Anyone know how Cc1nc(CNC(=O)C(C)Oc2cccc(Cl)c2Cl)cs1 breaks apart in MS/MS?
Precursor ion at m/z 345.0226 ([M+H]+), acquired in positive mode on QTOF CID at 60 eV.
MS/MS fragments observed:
strong	70.996, 112.022, 125.016, 127.033, 154.018
medium	100.022, 126.037, 144.961
